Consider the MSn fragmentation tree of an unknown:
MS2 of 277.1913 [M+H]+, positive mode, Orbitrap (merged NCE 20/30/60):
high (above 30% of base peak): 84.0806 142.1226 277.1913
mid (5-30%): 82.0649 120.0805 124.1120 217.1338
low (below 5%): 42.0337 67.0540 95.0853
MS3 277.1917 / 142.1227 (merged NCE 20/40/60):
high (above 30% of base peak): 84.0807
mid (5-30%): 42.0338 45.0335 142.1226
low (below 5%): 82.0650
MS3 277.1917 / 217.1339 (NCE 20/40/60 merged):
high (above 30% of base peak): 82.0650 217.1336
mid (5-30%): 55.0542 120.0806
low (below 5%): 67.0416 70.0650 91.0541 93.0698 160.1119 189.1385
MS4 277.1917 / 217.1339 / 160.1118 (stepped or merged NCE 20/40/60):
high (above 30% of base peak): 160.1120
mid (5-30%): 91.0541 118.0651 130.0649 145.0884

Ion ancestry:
C16H25N2O2+, minus C8H9NO gives C8H16NO+
C16H25N2O2+, minus C3H8O gives C13H17N2O+, minus C2H3NO gives C11H14N+
1. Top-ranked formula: C16H24N2O2
2. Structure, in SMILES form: Cc1ccccc1NC(=O)CN1CCCC1CC(C)O
